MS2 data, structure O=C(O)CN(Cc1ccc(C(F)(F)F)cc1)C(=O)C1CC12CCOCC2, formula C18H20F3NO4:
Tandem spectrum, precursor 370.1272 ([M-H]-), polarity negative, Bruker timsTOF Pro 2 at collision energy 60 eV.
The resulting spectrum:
above 30% of base peak: m/z 133.034 145.028 [C7H4F3-] 151.024 [C8H3F2N-] 159.042 [C8H6F3-] 194.042 [C10H6F2NO-] 199.024
5-30%: m/z 123.081 [C8H11O-] 148.057
CCS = 185.7
